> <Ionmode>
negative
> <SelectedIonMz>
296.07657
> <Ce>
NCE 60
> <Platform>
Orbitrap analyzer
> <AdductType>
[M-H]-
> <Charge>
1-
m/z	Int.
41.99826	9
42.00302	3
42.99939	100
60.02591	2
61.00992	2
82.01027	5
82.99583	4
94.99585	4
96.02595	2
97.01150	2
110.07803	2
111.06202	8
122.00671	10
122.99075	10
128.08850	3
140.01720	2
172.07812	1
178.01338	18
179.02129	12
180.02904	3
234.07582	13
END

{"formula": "C12H16BNO5S", "name": "Vaborbactam", "smiles": "O=C(O)CC1CCC(NC(=O)Cc2cccs2)B(O)O1"}
